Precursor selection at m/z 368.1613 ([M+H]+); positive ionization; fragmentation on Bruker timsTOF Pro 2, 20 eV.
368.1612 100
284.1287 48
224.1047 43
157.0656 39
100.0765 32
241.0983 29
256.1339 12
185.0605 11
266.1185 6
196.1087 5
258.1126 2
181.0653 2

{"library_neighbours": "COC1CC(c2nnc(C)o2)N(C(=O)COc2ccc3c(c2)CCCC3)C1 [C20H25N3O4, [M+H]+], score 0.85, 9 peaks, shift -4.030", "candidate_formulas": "C20H21N3O4 (+2.2 ppm), C12H25N5O6S (+4.0 ppm), C12H23ClF5N5 (-6.0 ppm), C18H20F3N3O2 (+8.9 ppm); 71 CHNOPSFCl formulas within 10 ppm", "formula": "C20H21N3O4", "fragments": "284.1287 C17H18NO3+; 256.1339 C16H18NO2+; 224.1047 C10H14N3O3+; 157.0656 C11H9O+; 100.0765 C5H10NO+", "smiles": "COC1CC(c2nnc(C)o2)N(C(=O)COc2ccc3ccccc3c2)C1"}
